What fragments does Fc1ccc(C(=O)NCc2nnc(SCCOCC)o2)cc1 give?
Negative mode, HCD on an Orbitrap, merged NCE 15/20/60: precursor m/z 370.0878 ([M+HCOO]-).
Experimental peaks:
dominant: m/z 41.998	173.039	324.082
intermediate: m/z 44.998	105.038
minor: m/z 43.018
